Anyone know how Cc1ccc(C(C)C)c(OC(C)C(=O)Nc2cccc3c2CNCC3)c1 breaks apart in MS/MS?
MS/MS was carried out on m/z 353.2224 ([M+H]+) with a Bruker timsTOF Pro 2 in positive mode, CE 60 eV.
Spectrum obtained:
m/z          Relative
91.0545      68
105.0702     180
117.0578     105
119.0733     70
130.0653     123
131.0734     127
132.0811     999
147.0922     224
158.0953     63
201.1030     64
203.1182     94
CCS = 192.5
